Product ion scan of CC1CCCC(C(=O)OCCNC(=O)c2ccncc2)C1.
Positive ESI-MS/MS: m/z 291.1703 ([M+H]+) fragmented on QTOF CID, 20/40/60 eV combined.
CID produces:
mz|Int. %|assignment
73.0288|2|C3H5O2+
78.0339|6|C5H4N+
79.0418|16|C5H5N+
80.0493|5|C5H6N+
93.0574|5|C6H7N+
94.0653|19|C6H8N+
97.1013|17|C7H13+
106.0292|9|C6H4NO+
121.0765|34|C7H9N2+
123.0555|4|C6H7N2O+
149.0716|16|C8H9N2O+
167.0823|16|C8H11N2O2+
169.1228|4|C10H17O2+
291.1712|100|C16H23N2O3+
